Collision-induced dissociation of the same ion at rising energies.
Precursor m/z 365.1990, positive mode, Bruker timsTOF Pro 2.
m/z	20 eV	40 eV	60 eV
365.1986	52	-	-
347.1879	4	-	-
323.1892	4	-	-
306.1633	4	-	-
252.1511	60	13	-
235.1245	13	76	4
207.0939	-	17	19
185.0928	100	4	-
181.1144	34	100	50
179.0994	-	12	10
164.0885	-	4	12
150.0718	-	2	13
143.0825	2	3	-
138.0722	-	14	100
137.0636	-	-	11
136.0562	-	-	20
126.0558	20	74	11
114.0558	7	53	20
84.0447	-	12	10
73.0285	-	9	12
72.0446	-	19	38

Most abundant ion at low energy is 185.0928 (C8H13N2O3+); at high energy it is 138.0722 (C8H9FN+).
What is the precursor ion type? [M+H]+. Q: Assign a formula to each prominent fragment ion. 252.1511 C13H19FN3O+, 235.1245 C13H16FN2O+, 207.0939 C11H12FN2O+, 185.0928 C8H13N2O3+, 181.1144 C10H14FN2+, 179.0994 C10H12FN2+, 164.0885 C10H11FN+, 150.0718 C9H9FN+. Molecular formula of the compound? C18H25FN4O3. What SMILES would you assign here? CC(=O)NCCC(=O)NCCC(=O)N1CCN(c2ccc(F)cc2)CC1. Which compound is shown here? 3-acetamido-N-{3-[4-(4-fluorophenyl)piperazin-1-yl]-3-oxopropyl}propanamide.
